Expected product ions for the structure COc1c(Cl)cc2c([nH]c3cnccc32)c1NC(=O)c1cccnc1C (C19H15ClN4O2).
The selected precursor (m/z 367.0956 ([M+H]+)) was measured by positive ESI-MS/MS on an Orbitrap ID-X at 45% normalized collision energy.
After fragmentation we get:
92.049 16
110.060 12
120.044 71
229.040 18
232.028 18
247.051 10
334.061 30
349.085 100
